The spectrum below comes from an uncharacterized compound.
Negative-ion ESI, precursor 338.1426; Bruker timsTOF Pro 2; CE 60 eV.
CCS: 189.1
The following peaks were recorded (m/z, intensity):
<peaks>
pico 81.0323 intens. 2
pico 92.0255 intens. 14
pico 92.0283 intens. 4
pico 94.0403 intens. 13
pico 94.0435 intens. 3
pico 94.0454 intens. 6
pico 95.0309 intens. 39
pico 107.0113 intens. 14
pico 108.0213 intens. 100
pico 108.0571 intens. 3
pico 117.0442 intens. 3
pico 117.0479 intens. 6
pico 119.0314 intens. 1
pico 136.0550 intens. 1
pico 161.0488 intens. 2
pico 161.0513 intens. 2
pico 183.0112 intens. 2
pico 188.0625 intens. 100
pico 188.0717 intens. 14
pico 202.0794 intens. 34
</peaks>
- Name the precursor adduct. [M-H]-
- Give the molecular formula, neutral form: C18H18FN5O
- Assigned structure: CN(Cc1ccc(F)cc1)C(=O)Nc1cnn(Cc2ccccn2)c1
